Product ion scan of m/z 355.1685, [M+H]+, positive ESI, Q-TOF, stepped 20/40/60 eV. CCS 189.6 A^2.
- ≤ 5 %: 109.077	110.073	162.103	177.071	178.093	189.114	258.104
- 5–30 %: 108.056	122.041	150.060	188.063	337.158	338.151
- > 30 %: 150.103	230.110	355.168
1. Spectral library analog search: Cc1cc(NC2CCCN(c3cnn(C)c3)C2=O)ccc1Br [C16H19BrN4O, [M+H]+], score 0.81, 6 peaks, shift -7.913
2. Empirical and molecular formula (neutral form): C18H19FN6O
3. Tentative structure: n1cc(NC2CCCN(c3cnn(C)c3)C2=O)cn1-c1ccccc1F
4. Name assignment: 3-{[1-(2-fluorophenyl)-1H-pyrazol-4-yl]amino}-1-(1-methyl-1H-pyrazol-4-yl)piperidin-2-one
